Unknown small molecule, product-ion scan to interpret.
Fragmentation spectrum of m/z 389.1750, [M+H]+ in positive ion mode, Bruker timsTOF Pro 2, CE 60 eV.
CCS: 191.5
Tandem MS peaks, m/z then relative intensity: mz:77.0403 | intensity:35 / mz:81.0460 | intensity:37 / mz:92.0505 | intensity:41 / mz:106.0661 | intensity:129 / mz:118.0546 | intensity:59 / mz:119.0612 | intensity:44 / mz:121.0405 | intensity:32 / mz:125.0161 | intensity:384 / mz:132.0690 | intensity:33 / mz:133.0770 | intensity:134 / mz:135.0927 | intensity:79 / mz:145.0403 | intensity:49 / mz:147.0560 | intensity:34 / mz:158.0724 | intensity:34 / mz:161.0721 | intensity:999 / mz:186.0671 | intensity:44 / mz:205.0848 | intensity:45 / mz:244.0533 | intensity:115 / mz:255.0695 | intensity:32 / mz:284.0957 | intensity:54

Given [M+H]+, one obtains M = 389.1750 - 1.0073 = 388.1677 Da.
Formula: C20H25ClN4O2, +2.9 ppm, RDBE 10 (one of 107 candidates at 10 ppm).
Fragment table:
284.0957 C16H15ClN3+, loss of C4H11NO2
147.0560 C8H7N2O+, loss of C12H19ClN2O
145.0403 C8H5N2O+, loss of C12H21ClN2O
125.0161 C7H6Cl+, loss of C13H20N4O2; chlorobenzyl
119.0612 C7H7N2+, loss of C13H19ClN2O2
106.0661 C7H8N+, loss of C13H18ClN3O2
92.0505 C6H6N+, loss of C14H20ClN3O2
81.0460 C4H5N2+, loss of C16H21ClN2O2
77.0403 C6H5+, loss of C14H21ClN4O2; phenyl
Give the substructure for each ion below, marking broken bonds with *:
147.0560 *C(=O)c1cnn2c1CC(*)CC2
145.0403 *C(=O)c1cnn2c1CC(*)CC2
125.0161 *Cc1cccc(Cl)c1
119.0612 *c1cnn2c1CC(*)CC2
Pretty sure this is C(C)(C)NC(=O)c1cnn2c1CC(CNC(=O)Cc1cccc(Cl)c1)CC2 - formula checks out as C20H25ClN4O2.
